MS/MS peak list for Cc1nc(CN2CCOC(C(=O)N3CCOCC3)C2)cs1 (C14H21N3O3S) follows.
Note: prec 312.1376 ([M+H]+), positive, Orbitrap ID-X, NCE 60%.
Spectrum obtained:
S (30-100%)	70.995,112.021
M (5-30%)	44.979,130.032
W (0-5%)	126.037,169.043,197.074
